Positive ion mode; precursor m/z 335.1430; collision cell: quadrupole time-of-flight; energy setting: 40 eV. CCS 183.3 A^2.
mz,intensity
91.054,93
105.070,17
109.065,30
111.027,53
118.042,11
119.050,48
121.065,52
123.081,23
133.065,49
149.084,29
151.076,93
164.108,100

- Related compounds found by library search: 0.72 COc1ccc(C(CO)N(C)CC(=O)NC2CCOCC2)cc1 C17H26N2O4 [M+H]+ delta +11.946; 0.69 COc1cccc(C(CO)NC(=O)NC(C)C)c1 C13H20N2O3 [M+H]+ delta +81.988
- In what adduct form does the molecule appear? [M+H]+
- What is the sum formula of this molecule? C17H22N2O3S
- Product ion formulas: 164.108 C10H14NO+, 151.076 C9H11O2+, 133.065 C9H9O+, 121.065 C8H9O+, 119.050 C8H7O+, 111.027 C6H7S+, 109.065 C7H9O+, 91.054 C7H7+
- Detected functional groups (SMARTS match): alcohol; methoxy; urea; benzene ring; thiophene
- Annotated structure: COc1ccc(C(CO)N(C)C(=O)NCc2ccc(C)s2)cc1
